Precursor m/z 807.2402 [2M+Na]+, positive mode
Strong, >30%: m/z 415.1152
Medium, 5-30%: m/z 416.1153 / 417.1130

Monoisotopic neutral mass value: 392.1251. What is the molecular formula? C18H21ClN4O4. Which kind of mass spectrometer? Bruker timsTOF Pro 2. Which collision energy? 20 eV. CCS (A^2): 283.8.
